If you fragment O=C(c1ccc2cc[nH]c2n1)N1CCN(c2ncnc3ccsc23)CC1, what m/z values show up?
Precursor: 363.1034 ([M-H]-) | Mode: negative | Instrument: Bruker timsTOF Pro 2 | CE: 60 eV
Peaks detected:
strong (>30%): 117.046 [C7H5N2-]
medium (5-30%): 116.037 [C7H4N2-] 150.013 [C6H4N3S-] 186.068 [C10H8N3O-]
weak (<5%): 123.002 150.997
